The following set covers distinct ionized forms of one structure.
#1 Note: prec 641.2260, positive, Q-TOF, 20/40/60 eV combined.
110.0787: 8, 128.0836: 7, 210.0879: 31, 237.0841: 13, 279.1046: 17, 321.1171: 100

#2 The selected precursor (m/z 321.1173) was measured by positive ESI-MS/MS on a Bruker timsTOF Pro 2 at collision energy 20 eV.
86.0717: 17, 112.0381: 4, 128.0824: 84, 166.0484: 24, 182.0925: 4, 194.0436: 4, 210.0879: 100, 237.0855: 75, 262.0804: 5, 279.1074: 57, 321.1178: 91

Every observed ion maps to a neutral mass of 320.1094 from 641.2260 as [2M+H]+; 320.1100 from 321.1173 as [M+H]+.
formula	C12H15F3N4O3
fragments	from the [2M+H]+ precursor, 321.1171 C12H16F3N4O3+; 210.0879 C9H12N3O3+; 128.0836 C5H10N3O+
smiles	Cc1nc(CN(C)C(=O)C2CC(=O)N(CC(F)(F)F)C2)no1
